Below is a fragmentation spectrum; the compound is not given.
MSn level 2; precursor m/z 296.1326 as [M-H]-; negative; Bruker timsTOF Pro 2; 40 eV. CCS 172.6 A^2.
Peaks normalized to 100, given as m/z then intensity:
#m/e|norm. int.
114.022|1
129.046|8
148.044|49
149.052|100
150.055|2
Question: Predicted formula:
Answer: C16H16FN5
Question: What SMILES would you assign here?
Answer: Cc1ncc2c(n1)CN(Cc1nc3c(F)cccc3[nH]1)CC2
